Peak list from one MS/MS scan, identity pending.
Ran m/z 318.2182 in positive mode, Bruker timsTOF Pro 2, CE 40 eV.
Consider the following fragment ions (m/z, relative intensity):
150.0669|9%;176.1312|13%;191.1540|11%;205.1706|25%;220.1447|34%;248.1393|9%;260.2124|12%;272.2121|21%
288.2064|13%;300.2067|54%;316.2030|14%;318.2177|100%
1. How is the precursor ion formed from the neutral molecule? [M+H]+
2. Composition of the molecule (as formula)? C18H27N3O2
3. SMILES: CC1CCCN(c2cc(C(=O)NC3CCOC3(C)C)ccn2)C1
